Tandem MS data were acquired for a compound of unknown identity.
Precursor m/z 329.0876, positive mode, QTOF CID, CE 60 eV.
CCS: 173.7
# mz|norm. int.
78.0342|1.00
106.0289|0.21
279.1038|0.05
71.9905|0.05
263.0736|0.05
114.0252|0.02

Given [M+H]+, one obtains M = 329.0876 - 1.0073 = 328.0803 Da.
How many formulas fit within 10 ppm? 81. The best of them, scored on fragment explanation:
C13H14F2N4O2S -0.7 ppm, 100%
C14H18FN2O2PS -2.3 ppm, 100%
C16H13FN4OS +2.8 ppm, 100%
C10H15F3N4O3S -4.2 ppm, 100%
Both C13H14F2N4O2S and C16H13FN4OS rationalize the MS/MS pattern to the same extent, and the correct formula is C16H13FN4OS (+2.8 ppm, RDBE 12).
The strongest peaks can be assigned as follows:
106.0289 C6H4NO+, loss of C10H10FN3S
78.0342 C5H4N+, loss of C11H10FN3OS
Explained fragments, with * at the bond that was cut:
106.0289 *C(=O)c1cccnc1
78.0342 *c1cccnc1
Conclusion: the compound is Cn1ccnc1Sc1ccc(F)cc1NC(=O)c1cccnc1, formula C16H13FN4OS.
